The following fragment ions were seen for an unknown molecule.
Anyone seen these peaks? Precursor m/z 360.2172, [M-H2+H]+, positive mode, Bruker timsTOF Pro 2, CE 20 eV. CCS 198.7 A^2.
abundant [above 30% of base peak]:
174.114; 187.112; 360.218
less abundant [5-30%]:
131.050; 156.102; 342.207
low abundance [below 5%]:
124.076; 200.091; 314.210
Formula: C21H31NO4
Smiles: COCC1(C(=O)O)CCCN(C(=O)CCc2ccc(C(C)(C)C)cc2)C1
